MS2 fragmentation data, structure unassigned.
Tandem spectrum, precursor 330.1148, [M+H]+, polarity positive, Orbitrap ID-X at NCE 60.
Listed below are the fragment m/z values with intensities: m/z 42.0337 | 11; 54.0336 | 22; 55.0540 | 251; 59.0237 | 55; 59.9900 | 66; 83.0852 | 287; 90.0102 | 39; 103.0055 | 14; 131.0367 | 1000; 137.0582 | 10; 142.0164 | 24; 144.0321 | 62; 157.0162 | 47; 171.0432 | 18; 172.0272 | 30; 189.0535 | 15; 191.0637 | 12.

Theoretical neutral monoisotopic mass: 329.1077
What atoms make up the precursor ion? C13H21ClN5OS+
Key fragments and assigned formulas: 144.0321 C5H7ClN3+; 131.0367 C5H8ClN2+; 83.0852 C6H11+; 59.9900 CH2NS+; 55.0540 C4H7+
Ion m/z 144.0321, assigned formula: C5H7ClN3+
Neutral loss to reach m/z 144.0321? C8H14N2OS
Chemical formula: C13H20ClN5OS
Rings/DBs: 6
What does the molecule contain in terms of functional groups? amide, pyrazole, aryl chloride
What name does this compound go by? 2-[(4-chloro-1,3-dimethyl-1H-pyrazol-5-yl)carbonyl]-N-cyclohexylhydrazinecarbothioamide
Structure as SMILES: Cc1nn(C)c(C(=O)NNC(=S)NC2CCCCC2)c1Cl
